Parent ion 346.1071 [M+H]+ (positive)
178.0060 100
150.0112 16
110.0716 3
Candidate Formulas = C16H16ClN5O2 (+1.7 ppm), C7H17F5N5O3P (+2.6 ppm), C9H12F5N7O2 (+7.4 ppm), C16H21F2NOS2 (-10.0 ppm); 78 CHNOPSFCl formulas within 10 ppm
Formula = C16H16ClN5O2
Smiles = CCc1nc(CNC(=O)c2c(-c3ccccc3Cl)noc2C)n[nH]1
Instrument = Bruker timsTOF Pro 2
Collision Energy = 40 eV
Ccs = 179.6
